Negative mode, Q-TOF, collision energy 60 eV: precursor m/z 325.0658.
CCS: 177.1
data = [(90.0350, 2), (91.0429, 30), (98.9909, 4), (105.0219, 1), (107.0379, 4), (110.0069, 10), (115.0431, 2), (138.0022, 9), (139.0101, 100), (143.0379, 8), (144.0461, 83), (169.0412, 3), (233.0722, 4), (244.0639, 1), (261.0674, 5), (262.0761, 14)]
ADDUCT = [M-H]-
CANDIDATE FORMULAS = C17H14N2O3S (+1.7 ppm), C9H18F3O7P (-3.5 ppm), C10H8F6N6 (+4.9 ppm); 85 CHNOPSFCl formulas within 10 ppm
FORMULA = C17H14N2O3S
FRAGMENTS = 144.0461 C9H6NO-; 139.0101 C6H5NOS-; 91.0429 C6H5N-
GROUPS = amide; benzene ring; pyridine
SMILES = CS(=O)c1cccc(NC(=O)c2c[nH]c3ccccc3c2=O)c1
